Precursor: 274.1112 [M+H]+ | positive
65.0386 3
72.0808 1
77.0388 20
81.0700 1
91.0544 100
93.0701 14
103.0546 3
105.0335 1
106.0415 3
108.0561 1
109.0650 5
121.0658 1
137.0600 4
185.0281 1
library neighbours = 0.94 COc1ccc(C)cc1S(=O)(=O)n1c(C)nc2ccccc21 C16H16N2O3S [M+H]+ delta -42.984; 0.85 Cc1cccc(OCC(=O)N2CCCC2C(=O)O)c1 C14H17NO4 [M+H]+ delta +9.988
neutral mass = 273.1035
candidate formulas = C12H19NO4S (+1.6 ppm), C13H12FN5O (+4.9 ppm), C13H20FNS2 (+6.6 ppm); 24 CHNOPSFCl formulas within 10 ppm
formula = C12H19NO4S
fragments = 109.0650 C7H9O+, 103.0546 C8H7+, 93.0701 C7H9+, 91.0544 C7H7+, 77.0388 C6H5+
diagnostic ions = 77.0388 = phenyl
rdbe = 4
smiles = CCC(CO)NS(=O)(=O)c1cc(C)ccc1OC
instrument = Bruker timsTOF Pro 2
collision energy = 40 eV
ccs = 156.7
